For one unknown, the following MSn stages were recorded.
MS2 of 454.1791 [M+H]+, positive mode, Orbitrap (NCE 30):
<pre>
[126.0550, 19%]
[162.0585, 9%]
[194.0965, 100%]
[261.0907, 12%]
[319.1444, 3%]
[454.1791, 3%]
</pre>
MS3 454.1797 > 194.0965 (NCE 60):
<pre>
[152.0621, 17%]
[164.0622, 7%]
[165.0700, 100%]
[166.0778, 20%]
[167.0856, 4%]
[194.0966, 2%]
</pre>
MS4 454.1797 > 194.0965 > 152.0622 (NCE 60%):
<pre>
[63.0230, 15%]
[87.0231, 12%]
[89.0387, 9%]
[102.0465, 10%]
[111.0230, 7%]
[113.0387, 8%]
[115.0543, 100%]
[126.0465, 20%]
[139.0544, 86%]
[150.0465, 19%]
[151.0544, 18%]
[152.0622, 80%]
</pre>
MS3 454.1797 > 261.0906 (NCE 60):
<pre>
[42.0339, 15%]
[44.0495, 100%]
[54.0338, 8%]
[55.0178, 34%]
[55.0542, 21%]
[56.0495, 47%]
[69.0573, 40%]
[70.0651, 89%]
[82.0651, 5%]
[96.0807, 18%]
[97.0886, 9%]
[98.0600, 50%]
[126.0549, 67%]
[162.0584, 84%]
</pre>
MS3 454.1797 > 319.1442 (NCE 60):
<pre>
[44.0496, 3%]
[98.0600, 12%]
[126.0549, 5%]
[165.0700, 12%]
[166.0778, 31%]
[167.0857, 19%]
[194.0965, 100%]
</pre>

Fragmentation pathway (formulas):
C24H28N3O4S+ -(C10H16N2O4S)-> C14H12N+ -(C2H4N)-> C12H8+
C24H28N3O4S+ -(C14H11N)-> C10H17N2O4S+
C24H28N3O4S+ -(C4H9NO2S)-> C20H19N2O2+
Which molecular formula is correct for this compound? C24H27N3O4S
Give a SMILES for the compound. O=C(NCCN1CCS(=O)(=O)CC1)C1CC(=O)N(c2ccc3c(c2)Cc2ccccc2-3)C1
